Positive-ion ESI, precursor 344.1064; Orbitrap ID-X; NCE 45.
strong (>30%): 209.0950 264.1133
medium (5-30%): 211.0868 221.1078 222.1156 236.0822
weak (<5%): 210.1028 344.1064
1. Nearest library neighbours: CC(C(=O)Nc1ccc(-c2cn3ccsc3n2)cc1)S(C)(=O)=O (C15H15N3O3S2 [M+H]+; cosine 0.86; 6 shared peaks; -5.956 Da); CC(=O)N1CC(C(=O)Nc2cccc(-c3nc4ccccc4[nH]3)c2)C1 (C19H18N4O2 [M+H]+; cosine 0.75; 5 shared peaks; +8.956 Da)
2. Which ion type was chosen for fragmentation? [M+H]+
3. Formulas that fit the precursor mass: C17H17N3O3S (+0.2 ppm), C17H14F5NO (-1.3 ppm), C16H19ClFNO4 (+1.3 ppm), C12H24Cl2N3O2P (+2.3 ppm), C11H18N7O2PS (+3.2 ppm); 38 CHNOPSFCl formulas within 5 ppm
4. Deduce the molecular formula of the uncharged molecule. C17H17N3O3S
5. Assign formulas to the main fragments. 264.1133 C16H14N3O+, 236.0822 C14H10N3O+, 210.1028 C13H12N3+
6. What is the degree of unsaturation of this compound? 11
7. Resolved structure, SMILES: CS(=O)(=O)CCC(=O)Nc1ccc(-n2cnc3ccccc32)cc1
